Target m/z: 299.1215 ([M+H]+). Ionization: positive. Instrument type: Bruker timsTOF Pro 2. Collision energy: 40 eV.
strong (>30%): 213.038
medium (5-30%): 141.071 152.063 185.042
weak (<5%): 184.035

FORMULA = C17H18N2OS
SMILES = c12ccccc1CCc1cc(C(=O)N3CCC(N)C3)sc1-2
